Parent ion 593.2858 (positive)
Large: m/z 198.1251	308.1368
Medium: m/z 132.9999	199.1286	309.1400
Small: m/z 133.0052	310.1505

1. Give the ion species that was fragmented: [2M+Na]+
2. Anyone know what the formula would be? C16H19N3O2
3. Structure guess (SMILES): Cc1ccc(CC2CCCN2C(=O)Nc2ccon2)cc1
4. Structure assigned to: 2-[(4-methylphenyl)methyl]-N-(1,2-oxazol-3-yl)pyrrolidine-1-carboxamide
5. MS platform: Bruker timsTOF Pro 2
6. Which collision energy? 60 eV
7. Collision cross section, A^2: 244.4
